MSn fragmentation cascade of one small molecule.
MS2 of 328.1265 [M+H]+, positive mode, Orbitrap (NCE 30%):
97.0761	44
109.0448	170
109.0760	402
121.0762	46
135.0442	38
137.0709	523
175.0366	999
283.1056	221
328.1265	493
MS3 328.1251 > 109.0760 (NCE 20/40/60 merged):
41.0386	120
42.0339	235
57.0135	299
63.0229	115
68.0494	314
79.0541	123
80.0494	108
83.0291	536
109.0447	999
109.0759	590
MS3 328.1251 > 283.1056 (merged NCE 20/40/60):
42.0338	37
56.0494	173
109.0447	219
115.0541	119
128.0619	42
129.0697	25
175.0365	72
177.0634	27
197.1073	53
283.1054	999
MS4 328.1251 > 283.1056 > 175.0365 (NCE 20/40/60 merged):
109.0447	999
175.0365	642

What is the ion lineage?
C15H17F3N3O2+ -(C9H8F3NO2)-> C6H9N2+
C15H17F3N3O2+ -(CH3NO)-> C14H14F3N2O+ -(C6H8N2)-> C8H6F3O+
Formula	C15H16F3N3O2
Smiles	Cc1cc(C)n(CC(=O)NCc2ccccc2OC(F)(F)F)n1
